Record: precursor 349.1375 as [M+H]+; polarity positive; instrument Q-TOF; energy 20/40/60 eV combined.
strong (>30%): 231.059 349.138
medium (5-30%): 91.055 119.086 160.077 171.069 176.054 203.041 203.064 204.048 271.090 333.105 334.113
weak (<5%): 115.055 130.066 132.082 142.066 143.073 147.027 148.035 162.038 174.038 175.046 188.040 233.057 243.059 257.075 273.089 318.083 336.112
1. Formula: C21H20N2OS
2. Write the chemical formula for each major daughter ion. 271.090 C15H15N2OS+, 231.059 C12H11N2OS+, 91.055 C7H7+
3. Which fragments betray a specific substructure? 91.055 = benzyl/tropylium
4. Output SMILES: CN1C(=O)Cc2cc(-c3csc(C(C)(C)c4ccccc4)n3)ccc21
